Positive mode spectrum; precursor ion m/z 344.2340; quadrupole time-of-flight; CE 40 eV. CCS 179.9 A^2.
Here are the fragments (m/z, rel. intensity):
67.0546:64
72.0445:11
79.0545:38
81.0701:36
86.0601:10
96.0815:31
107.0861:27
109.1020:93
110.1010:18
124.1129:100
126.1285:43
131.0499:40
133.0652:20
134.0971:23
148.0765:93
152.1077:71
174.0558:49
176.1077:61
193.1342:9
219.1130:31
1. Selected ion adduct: [M+H]+
2. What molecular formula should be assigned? C20H29N3O2
3. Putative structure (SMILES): CN(C)C(=O)c1cccc(CCNC(=O)N2CCCC2C2CCC2)c1
4. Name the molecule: 2-cyclobutyl-N-{2-[3-(dimethylcarbamoyl)phenyl]ethyl}pyrrolidine-1-carboxamide
